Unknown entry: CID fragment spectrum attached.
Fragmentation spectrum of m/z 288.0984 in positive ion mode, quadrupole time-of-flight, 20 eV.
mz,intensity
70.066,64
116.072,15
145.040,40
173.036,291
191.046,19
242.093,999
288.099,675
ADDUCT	[M+H]+
NEUTRAL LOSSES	CH2O2 (formic acid (or H2O + CO)) to 242.093
FORMULA	C14H13N3O4
SMILES	O=C(O)C1CCCN1C(=O)c1n[nH]c(=O)c2ccccc12
